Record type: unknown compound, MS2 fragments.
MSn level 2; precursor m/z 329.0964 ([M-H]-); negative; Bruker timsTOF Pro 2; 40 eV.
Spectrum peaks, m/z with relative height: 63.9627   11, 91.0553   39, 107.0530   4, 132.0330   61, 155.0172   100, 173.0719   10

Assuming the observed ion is [M-H]-, M is 329.0964 + 1.0073 = 330.1037 Da.
Formula: C17H18N2O3S, -0.4 ppm, RDBE 10 (one of 74 candidates at 10 ppm).
Peak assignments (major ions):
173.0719 C10H9N2O-, loss of C7H8O2S
155.0172 C7H7O2S-, loss of C10H10N2O
132.0330 C7H4N2O-, loss of C10H13O2S
91.0553 C7H7-, loss of C10H10N2O3S
63.9627 O2S-, loss of C17H17N2O
Candidate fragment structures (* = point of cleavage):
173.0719 *CCCn1ccc(C)c(C#N)c1=O
155.0172 *S(=O)(=O)c1ccc(C)cc1
132.0330 *n1ccc(C)c(C#N)c1=O
91.0553 *c1ccc(C)cc1
Verdict: 4-methyl-1-[3-(4-methylbenzenesulfonyl)propyl]-2-oxo-1,2-dihydropyridine-3-carbonitrile, formula C17H18N2O3S, SMILES C(#N)c1c(C)ccn(CCCS(=O)(=O)c2ccc(C)cc2)c1=O.
